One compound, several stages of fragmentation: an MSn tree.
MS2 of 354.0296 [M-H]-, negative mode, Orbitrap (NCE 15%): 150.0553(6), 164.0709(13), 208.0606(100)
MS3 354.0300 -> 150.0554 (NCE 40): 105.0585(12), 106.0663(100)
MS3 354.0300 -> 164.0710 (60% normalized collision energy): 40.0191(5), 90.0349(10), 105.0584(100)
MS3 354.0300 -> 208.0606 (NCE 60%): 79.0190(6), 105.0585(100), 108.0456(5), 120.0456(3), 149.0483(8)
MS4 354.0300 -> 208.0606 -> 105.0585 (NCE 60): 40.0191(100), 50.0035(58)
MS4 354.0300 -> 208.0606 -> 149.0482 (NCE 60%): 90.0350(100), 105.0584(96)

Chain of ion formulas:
C16H14Cl2NO4- -(C8H6Cl2O2)-> C8H8NO2-
C16H14Cl2NO4- -(C7H4Cl2O2)-> C9H10NO2-
C16H14Cl2NO4- -(C6H4Cl2)-> C10H10NO4- -(C3H3O4)-> C7H7N-
C16H14Cl2NO4- -(C6H4Cl2)-> C10H10NO4- -(C2H3O2)-> C8H7NO2-
Formula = C16H15Cl2NO4
Name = 4-(2,3-Dichlorophenyl)-5-(methoxycarbonyl)-2,6-dimethyl-1,4-dihydropyridine-3-carboxylic acid
Smiles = c1(Cl)cccc(C2C(C(=O)O)=C(C)NC(C)=C2C(=O)OC)c1Cl
